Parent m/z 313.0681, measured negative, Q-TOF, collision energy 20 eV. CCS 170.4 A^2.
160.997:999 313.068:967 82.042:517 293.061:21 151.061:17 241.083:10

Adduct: [M-H]-
Candidate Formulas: C13H13ClF2N4O (+2.5 ppm), C13H10N6O4 (-3.1 ppm), C24H10O (+7.0 ppm), C12H15ClN4O4 (-8.9 ppm); 68 CHNOPSFCl formulas within 10 ppm
Formula: C13H13ClF2N4O
Precursor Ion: C13H12ClF2N4O-
Fragments: 160.997 C7H4ClF2-; 82.042 C3H4N3-
Groups: amide, benzene ring, aryl chloride
Name: 2-(3-chlorophenyl)-2,2-difluoro-N-[2-(3-methyl-4H-1,2,4-triazol-4-yl)ethyl]acetamide
Smiles: Cc1nncn1CCNC(=O)C(F)(F)c1cccc(Cl)c1
